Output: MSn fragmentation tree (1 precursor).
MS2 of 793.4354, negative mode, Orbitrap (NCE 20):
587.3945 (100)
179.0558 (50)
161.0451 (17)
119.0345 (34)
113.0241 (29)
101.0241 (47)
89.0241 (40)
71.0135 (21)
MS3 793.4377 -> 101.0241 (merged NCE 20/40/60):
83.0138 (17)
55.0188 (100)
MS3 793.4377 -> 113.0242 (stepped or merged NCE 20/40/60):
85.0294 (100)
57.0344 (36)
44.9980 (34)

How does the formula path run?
C42H65O14- -(C38H60O11)-> C4H5O3-
C42H65O14- -(C37H60O11)-> C5H5O3-
adduct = [M-H]-
formula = C42H66O14
name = Quinovic acid 3-O-(6-deoxy-beta-D-glucopyranoside) 28-O-beta-D-glucopyranosyl ester
smiles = CC1CCC2(C(=O)OC3OC(CO)C(O)C(O)C3O)CCC3(C(=O)O)C(=CCC4C5(C)CCC(OC6OC(C)C(O)C(O)C6O)C(C)(C)C5CCC43C)C2C1C
main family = Rubiaceae
